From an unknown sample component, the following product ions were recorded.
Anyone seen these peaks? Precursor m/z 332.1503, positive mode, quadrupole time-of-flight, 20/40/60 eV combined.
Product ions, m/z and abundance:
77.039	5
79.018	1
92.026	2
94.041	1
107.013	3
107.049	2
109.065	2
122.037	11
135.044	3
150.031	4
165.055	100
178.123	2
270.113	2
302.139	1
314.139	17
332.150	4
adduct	[M+H]+
fragments	314.139 C18H20NO4+; 165.055 C9H9O3+; 150.031 C8H6O3+; 122.037 C7H6O2+; 77.039 C6H5+
formula	C18H21NO5
groups	amide, alcohol, methoxy, benzene ring
smiles	CCOc1ccc(NC(=O)c2ccc(OC)cc2OC)cc1CO
name	N-[4-ethoxy-3-(hydroxymethyl)phenyl]-2,4-dimethoxybenzamide
